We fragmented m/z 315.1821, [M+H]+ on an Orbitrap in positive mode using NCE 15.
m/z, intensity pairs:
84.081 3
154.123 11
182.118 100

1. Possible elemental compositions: C17H22N4O2 (+1.7 ppm), C13H27FO7 (+2.4 ppm), C9H26N6O4S (+3.8 ppm); 14 CHNOPSFCl formulas within 5 ppm
2. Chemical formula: C17H22N4O2
3. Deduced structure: CCCC(=O)N1CCCCC1C(=O)Nc1nc2ccccc2[nH]1
